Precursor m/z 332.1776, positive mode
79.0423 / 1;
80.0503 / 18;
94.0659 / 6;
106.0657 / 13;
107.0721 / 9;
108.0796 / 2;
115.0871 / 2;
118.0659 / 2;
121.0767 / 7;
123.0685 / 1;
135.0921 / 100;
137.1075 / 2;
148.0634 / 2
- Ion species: [M+H]+
- exact_mass_neutral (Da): 331.1696
- What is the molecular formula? C18H22FN3O2
- SMILES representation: CC(C)n1ccc(C(=O)N2CC(c3ccccc3)C(F)(CO)C2)n1
- Which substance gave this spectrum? {3-fluoro-4-phenyl-1-[1-(propan-2-yl)-1H-pyrazole-3-carbonyl]pyrrolidin-3-yl}methanol
- Which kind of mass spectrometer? Bruker timsTOF Pro 2
- Energy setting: 40 eV
- Collision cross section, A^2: 176.0
